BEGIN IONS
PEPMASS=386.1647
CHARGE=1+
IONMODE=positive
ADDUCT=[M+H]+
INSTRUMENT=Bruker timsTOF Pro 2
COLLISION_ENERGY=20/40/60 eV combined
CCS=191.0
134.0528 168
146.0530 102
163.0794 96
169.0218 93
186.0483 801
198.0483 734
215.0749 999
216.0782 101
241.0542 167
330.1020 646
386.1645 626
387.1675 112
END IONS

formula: C18H25ClFN3O3
smiles: CC(C)(C)N1CCC(NC(=O)NCCC(=O)O)C1c1ccc(Cl)c(F)c1
name: 3-({[1-tert-butyl-2-(4-chloro-3-fluorophenyl)pyrrolidin-3-yl]carbamoyl}amino)propanoic acid
